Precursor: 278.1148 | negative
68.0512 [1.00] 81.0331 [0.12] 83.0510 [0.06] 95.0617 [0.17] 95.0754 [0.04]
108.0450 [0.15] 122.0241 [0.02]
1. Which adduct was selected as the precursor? [M-H]-
2. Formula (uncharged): C13H17N3O4
3. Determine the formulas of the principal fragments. 108.0450 C6H6NO-; 95.0617 C5H7N2-; 83.0510 C5H7O-; 81.0331 C5H5O-; 68.0512 C4H6N-
4. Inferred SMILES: C12COCC1(C(=O)O)CN(C(=O)c1c(C)cnn1C)C2
5. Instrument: Bruker timsTOF Pro 2
6. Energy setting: 60 eV
7. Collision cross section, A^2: 164.3
